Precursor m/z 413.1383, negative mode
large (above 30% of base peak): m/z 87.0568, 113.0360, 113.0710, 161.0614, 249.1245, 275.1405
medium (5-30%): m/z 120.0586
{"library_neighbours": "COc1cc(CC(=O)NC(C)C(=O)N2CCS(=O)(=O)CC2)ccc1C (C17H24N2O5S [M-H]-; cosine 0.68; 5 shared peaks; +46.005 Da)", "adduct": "[M+HCOO]-", "formula": "C17H24N2O5S", "fragments": "113.0710 C5H9N2O-, 113.0360 C4H5N2O2-, 87.0568 C3H7N2O-", "smiles": "COc1ccc(C)cc1CC(=O)NC(C)C(=O)N1CCS(=O)(=O)CC1", "name": "N-[1-(1,1-dioxo-1lambda6-thiomorpholin-4-yl)-1-oxopropan-2-yl]-2-(2-methoxy-5-methylphenyl)acetamide", "instrument": "Bruker timsTOF Pro 2", "collision_energy": "40 eV", "ccs": "188.3"}
